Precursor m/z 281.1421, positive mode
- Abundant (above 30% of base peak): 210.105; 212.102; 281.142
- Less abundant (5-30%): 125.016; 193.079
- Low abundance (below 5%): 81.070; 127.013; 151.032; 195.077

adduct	[M+H]+
formula	C15H21ClN2O
fragments	210.105 C12H17ClN+; 193.079 C12H14Cl+; 125.016 C7H6Cl+
groups	amide, primary amine, benzene ring, aryl chloride
smiles	CC(N)C(=O)N1CCCCCC1c1ccc(Cl)cc1
instrument	Bruker timsTOF Pro 2
collision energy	20 eV
ccs	165.0
